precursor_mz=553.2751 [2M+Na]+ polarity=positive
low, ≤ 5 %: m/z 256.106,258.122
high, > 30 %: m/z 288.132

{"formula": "C13H19N3O3", "precursor_ion": "C26H38N6NaO6+", "fragments": "288.132 C13H19N3NaO3+, 256.106 C12H15N3NaO2+", "smiles": "COC(C(=O)N1CCC2CC2(O)C1)c1cnn(C)c1", "name": "rac-1-[(1R,6R)-1-hydroxy-3-azabicyclo[4.1.0]heptan-3-yl]-2-methoxy-2-(1-methyl-1H-pyrazol-4-yl)ethan-1-one", "instrument": "Bruker timsTOF Pro 2", "collision_energy": "60 eV", "ccs": "234.1"}
